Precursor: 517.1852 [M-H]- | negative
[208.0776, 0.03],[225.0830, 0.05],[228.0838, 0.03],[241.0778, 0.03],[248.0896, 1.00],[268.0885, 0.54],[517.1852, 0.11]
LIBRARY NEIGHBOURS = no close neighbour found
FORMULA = C26H26F4N4O3
FRAGMENTS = 241.0778 C14H10FN2O-; 225.0830 C14H10FN2-
GROUPS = amide, lactam, benzene ring, trifluoromethyl, aryl fluoride
SMILES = NC(=O)C(CC1CC1)C(CCC(F)(F)F)C(=O)NC1N=C(c2ccccc2)c2cccc(F)c2NC1=O
INSTRUMENT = Orbitrap ID-X
COLLISION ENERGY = NCE 20
